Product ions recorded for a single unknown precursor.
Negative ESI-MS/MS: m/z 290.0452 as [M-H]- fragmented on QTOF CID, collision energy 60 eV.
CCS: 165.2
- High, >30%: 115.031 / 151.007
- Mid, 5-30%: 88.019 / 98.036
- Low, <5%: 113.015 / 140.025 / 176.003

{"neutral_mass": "291.0523", "precursor_ion": "C12H9ClN5O2-", "fragments": "151.007 C7H4ClN2-, 115.031 C7H3N2-, 98.036 C3H4N3O-, 88.019 C6H2N-", "formula": "C12H10ClN5O2", "rdbe": "10", "groups": "amide, nitrile, benzene ring, aryl chloride", "smiles": "C(=O)(Cn1cnn(C)c1=O)Nc1ccc(C#N)c(Cl)c1"}
